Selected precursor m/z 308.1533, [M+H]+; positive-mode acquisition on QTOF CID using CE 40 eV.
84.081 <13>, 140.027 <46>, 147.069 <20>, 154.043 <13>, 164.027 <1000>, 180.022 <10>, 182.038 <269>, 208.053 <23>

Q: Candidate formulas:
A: C13H23ClFN3O2 (-0.8 ppm), C11H19F2N5O3 (+1.4 ppm), C16H22ClN3O (+2.9 ppm), C11H19F6N3 (-7.5 ppm), C13H22FNO6 (+9.5 ppm); 24 CHNOPSFCl formulas within 10 ppm
Q: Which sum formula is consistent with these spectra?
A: C16H22ClN3O
Q: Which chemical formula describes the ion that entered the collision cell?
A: C16H23ClN3O+
Q: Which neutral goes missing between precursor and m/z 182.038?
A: C7H14N2
Q: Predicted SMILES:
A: CCNc1ccc(Cl)cc1C(=O)N1CCN2CCC1CC2
